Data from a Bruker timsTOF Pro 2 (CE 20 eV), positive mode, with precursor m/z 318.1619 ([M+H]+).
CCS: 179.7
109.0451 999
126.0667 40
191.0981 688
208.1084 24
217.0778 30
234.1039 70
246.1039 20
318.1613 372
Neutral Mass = 317.1540
Formula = C17H20FN3O2
Diagnostic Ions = 109.0451 = fluorobenzyl
Rdbe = 9
Groups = amide, benzene ring, imidazole, aryl fluoride
Smiles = Cc1nc(C(=O)N(Cc2ccc(F)cc2)C2CCOCC2)c[nH]1
